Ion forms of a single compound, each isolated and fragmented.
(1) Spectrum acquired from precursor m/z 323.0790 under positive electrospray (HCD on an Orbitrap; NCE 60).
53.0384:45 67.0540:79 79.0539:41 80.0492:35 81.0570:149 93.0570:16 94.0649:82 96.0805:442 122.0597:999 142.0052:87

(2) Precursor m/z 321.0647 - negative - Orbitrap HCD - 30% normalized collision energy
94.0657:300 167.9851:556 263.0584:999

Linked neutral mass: 322.0717 from 323.0790 as [M+H]+; 322.0720 from 321.0647 as [M-H]-
Formula	C15H15ClN2O4
Fragments	from the [M+H]+ precursor, 142.0052 C6H5ClNO+, 122.0597 C7H8NO+, 96.0805 C6H10N+, 94.0649 C6H8N+, 81.0570 C5H7N+
Smiles	Cc1cc(C(=O)Nc2ccc(OCC(=O)O)c(Cl)c2)c(C)[nH]1
